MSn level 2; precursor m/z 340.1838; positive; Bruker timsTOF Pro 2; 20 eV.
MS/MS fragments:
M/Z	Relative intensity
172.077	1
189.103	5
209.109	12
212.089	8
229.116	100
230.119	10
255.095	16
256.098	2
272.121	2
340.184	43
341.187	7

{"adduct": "[M+H]+", "formula": "C17H23F2N3O2", "smiles": "CC1(NC(=O)NC2CCN(c3ccccc3OC(F)F)C2)CCC1", "name": "1-{1-[2-(difluoromethoxy)phenyl]pyrrolidin-3-yl}-3-(1-methylcyclobutyl)urea"}
